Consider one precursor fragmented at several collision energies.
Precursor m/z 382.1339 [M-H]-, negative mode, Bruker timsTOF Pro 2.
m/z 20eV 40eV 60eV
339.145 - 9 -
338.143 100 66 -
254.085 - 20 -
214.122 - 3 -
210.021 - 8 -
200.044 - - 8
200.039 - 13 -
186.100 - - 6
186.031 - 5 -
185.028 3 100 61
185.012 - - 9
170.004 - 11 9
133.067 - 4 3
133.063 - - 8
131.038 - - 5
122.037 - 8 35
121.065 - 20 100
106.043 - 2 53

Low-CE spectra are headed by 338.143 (C17H24NO4S-); high-CE spectra are headed by 121.065 (C8H9O-).
Which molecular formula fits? C18H25NO6S. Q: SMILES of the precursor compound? COc1ccc(S(=O)(=O)NC2C3CCCOC3C2(C)C)c(CC(=O)O)c1.
